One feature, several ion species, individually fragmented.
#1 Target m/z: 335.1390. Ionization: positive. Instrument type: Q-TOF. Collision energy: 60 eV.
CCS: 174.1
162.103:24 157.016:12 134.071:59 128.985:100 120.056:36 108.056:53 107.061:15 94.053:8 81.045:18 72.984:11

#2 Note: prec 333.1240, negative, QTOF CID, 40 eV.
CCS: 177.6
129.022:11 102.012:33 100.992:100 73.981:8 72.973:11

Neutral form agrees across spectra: 334.1317 from 335.1390 as [M+H]+; 334.1313 from 333.1240 as [M-H]-.
Question: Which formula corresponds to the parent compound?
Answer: C15H19ClN6O
Question: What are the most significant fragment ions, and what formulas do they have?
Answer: from the [M+H]+ precursor, 162.103 C9H12N3+; 134.071 C7H8N3+; 128.985 C4H2ClN2O+; 120.056 C6H6N3+; 108.056 C5H6N3+
Question: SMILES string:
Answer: CCn1ncc(Cl)c1C(=O)NC1CCCN(c2cccnn2)C1
